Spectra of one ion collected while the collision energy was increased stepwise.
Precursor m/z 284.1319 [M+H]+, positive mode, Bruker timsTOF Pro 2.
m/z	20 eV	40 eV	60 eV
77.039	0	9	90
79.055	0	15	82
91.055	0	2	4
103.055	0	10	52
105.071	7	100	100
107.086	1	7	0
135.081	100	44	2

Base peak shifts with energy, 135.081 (C9H11O+) first, then 105.071 (C8H9+) at the top of the ramp.
{"fragments": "135.081 C9H11O+; 105.071 C8H9+; 103.055 C8H7+; 79.055 C6H7+; 77.039 C6H5+", "formula": "C14H21NO3S", "smiles": "COc1ccc(C)cc1CN(C)C1CCS(=O)(=O)C1", "name": "3-{[(2-methoxy-5-methylphenyl)methyl](methyl)amino}-1lambda6-thiolane-1,1-dione"}
